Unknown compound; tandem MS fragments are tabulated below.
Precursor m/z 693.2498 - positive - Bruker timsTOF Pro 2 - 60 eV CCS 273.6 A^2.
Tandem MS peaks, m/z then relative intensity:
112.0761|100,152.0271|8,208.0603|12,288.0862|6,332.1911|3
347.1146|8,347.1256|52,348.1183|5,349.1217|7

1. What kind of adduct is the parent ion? [2M+H]+
2. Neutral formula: C17H19ClN4O2
3. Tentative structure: Cc1c(NC(=O)C2CCCC(=O)N2C)cnn1-c1ccc(Cl)cc1
4. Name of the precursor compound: N-[1-(4-chlorophenyl)-5-methyl-1H-pyrazol-4-yl]-1-methyl-6-oxopiperidine-2-carboxamide
